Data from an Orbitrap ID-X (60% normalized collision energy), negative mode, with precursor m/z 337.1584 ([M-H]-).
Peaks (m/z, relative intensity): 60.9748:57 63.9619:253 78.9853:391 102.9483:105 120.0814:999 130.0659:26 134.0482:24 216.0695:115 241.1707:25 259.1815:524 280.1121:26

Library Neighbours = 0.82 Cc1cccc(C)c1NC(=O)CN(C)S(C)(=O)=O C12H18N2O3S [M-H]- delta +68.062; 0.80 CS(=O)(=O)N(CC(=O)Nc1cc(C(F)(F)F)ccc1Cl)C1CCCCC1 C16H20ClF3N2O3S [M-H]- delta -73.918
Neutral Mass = 338.1664
Candidate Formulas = C10H20F6N6 (+0.9 ppm), C17H26N2O3S (-2.2 ppm), C7H22ClF3N10 (-3.8 ppm), C25H22O (-4.1 ppm); 22 CHNOPSFCl formulas within 5 ppm
Formula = C17H26N2O3S
Rdbe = 6
Groups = amide; sulfonamide; benzene ring
Smiles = Cc1ccc(C)c(NC(=O)CN(C2CCCCC2)S(C)(=O)=O)c1
